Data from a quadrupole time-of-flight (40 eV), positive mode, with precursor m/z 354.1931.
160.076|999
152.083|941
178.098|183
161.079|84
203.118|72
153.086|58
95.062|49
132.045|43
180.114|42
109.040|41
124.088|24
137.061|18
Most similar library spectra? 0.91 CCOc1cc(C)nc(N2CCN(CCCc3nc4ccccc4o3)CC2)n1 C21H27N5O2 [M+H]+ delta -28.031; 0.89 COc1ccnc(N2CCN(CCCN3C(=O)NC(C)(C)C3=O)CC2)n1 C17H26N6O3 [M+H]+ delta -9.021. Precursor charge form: [M+H]+. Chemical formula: C19H23N5O2. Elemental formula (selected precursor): C19H24N5O2+. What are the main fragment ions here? 203.118 C12H15N2O+, 180.114 C9H14N3O+, 178.098 C9H12N3O+, 160.076 C10H10NO+, 152.083 C7H10N3O+, 132.045 C8H6NO+, 109.040 C5H5N2O+, 95.062 C5H7N2+. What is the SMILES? COc1ccnc(N2CCN(CCCc3nc4ccccc4o3)CC2)n1. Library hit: 2-{3-[4-(4-methoxypyrimidin-2-yl)piperazin-1-yl]propyl}-1,3-benzoxazole.
